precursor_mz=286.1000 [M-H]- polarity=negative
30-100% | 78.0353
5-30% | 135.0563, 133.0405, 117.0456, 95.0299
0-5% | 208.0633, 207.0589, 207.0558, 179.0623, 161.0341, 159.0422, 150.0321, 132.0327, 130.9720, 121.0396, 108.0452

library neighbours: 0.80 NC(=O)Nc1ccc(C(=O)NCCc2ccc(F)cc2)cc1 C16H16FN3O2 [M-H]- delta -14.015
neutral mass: 287.1070
formula: C15H14FN3O2
groups: amide, benzene ring, pyridine, aryl fluoride
smiles: O=C(CNC(=O)c1ccncc1)NCc1cccc(F)c1
name: N-[(3-fluorophenyl)methyl]-2-[(pyridin-4-yl)formamido]acetamide
instrument: Bruker timsTOF Pro 2
collision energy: 40 eV
ccs: 167.1
